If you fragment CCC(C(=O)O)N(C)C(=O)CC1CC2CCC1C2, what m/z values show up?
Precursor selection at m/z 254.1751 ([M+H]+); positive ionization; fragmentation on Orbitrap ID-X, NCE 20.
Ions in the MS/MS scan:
{"peak_list": {"67.054": 2, "72.080": 18, "109.101": 19, "118.086": 100, "137.096": 8, "254.175": 3}}
